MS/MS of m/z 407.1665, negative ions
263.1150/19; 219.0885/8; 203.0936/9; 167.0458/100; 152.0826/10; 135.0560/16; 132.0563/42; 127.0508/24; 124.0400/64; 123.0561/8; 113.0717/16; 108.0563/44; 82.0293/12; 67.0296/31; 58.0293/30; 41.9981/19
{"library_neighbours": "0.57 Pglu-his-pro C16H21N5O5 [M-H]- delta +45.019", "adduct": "[M+HCOO]-", "formula": "C16H22N6O4", "fragments": "167.0458 C7H7N2O3-, 124.0400 C6H6NO2-, 108.0563 C5H6N3-", "rdbe": "9", "class": "Amino acids, peptides, and analogues", "name": "protirelin", "smiles": "NC(=O)C1CCCN1C(=O)C(Cc1cnc[nH]1)NC(=O)C1CCC(=O)N1", "reported_from": "Homo sapiens", "instrument": "Orbitrap ID-X", "collision_energy": "60% (normalized)"}
